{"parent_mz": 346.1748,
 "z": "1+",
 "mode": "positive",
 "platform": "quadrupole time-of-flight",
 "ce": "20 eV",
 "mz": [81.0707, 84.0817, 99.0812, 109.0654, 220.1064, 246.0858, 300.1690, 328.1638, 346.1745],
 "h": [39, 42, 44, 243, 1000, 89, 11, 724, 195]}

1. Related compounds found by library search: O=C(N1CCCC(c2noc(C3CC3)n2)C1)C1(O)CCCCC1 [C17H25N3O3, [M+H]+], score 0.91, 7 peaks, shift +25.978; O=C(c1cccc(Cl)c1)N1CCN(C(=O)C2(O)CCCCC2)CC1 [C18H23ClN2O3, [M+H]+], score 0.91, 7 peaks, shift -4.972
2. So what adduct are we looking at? [M+H]+
3. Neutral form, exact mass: 345.1664
4. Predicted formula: C16H22F3N3O2
5. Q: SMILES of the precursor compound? O=C(N1CCCC(n2ccc(C(F)(F)F)n2)C1)C1(O)CCCCC1
